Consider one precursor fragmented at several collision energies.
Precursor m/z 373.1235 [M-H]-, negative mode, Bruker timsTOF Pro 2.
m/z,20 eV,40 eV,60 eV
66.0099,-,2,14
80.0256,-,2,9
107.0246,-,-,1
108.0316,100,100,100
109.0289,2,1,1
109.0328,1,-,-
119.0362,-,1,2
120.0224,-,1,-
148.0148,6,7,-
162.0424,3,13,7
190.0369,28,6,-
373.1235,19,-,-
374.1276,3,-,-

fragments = 190.0369 C7H4N5O2-; 162.0424 C6H4N5O-; 108.0316 C3H2N5-; 66.0099 C2N3-
formula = C17H16F2N6O2
smiles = O=C(CCc1nc(-c2nnc[nH]2)no1)N1CCC(c2c(F)cccc2F)C1
name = 1-[3-(2,6-difluorophenyl)pyrrolidin-1-yl]-3-[3-(4H-1,2,4-triazol-3-yl)-1,2,4-oxadiazol-5-yl]propan-1-one
